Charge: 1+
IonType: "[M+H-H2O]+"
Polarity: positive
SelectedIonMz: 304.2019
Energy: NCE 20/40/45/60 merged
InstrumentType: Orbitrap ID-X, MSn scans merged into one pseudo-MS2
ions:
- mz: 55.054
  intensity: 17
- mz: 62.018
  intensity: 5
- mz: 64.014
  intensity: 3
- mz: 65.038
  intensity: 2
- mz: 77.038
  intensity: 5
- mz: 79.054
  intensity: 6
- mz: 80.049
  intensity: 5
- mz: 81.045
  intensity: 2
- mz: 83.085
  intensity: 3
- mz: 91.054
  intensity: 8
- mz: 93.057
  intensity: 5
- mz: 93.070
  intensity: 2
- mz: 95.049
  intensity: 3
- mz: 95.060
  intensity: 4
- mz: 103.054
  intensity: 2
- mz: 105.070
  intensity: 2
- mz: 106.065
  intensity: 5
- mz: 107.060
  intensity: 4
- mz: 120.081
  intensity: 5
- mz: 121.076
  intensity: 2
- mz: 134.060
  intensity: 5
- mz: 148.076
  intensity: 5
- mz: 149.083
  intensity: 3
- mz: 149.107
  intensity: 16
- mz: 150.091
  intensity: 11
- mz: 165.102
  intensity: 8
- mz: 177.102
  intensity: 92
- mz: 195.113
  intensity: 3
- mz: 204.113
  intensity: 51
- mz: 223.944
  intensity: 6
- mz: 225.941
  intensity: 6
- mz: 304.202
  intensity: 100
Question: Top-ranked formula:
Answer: C17H27N3O3
Question: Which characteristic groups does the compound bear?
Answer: amide; alcohol
Question: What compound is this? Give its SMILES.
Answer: CCC(C)C(CO)NC(=O)Cn1nc2c(cc1=O)CCCCC2
